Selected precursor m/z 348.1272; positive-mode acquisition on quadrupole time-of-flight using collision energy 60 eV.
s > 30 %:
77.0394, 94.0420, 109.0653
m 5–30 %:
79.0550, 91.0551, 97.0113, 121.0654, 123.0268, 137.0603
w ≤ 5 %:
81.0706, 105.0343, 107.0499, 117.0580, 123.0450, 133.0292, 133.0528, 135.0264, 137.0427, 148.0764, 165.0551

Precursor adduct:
[M+H]+
Exact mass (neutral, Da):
347.1191
State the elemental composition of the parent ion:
C18H22NO4S+
Peak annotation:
109.0653 C7H9O+, 94.0420 C6H6O+, 77.0394 C6H5+
Which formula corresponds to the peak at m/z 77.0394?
C6H5+
Which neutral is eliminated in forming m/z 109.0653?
C11H13NO3S
Class-specific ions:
91.0551 = benzyl/tropylium; 77.0394 = phenyl
Write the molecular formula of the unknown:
C18H21NO4S
Total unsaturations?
9
Identify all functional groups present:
carboxylic acid, alcohol, methoxy, tertiary amine, benzene ring, pyrrolidine, thiophene
Proposed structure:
COc1cccc(C(C(=O)O)N2CC(CO)C(c3ccsc3)C2)c1
